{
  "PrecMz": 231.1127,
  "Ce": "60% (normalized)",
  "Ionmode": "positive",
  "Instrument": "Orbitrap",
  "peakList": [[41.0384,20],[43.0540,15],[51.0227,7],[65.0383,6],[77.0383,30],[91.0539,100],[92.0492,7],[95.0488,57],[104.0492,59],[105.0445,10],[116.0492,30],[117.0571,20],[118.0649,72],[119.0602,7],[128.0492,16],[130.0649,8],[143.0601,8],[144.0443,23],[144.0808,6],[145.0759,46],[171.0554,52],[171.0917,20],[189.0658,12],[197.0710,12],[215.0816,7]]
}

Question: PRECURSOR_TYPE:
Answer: [M+H]+
Question: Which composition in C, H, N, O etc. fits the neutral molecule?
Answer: C13H14N2O2
Question: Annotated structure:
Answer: CC(C)c1c(C(=O)O)cnn1-c1ccccc1
